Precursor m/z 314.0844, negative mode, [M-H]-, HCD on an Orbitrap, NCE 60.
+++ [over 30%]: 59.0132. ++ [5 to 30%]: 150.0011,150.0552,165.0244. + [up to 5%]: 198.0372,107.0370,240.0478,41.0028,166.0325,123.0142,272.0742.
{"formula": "C17H17NO3S", "groups": "ester, amide, benzene ring", "smiles": "CC(=O)Nc1ccc(Sc2ccccc2COC(C)=O)cc1"}
